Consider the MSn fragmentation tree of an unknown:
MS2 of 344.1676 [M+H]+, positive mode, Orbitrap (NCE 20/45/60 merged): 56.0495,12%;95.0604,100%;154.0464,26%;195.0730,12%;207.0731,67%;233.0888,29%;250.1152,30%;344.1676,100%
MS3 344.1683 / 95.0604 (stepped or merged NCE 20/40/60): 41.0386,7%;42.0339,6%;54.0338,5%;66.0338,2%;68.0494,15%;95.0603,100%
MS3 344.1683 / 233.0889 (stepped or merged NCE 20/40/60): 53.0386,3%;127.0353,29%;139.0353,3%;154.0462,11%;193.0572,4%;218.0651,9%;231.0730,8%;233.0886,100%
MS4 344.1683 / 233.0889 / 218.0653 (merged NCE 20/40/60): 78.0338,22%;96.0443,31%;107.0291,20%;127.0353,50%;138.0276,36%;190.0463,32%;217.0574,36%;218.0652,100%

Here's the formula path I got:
C18H20F2N5+, minus C13H13F2N3 gives C5H7N2+
C18H20F2N5+, minus C5H9N3 gives C13H11F2N2+, minus CH3 gives C12H8F2N2+
formula	C18H19F2N5
smiles	Cc1cn[nH]c1CNC1CCc2nc(-c3ccc(F)cc3F)cn2C1
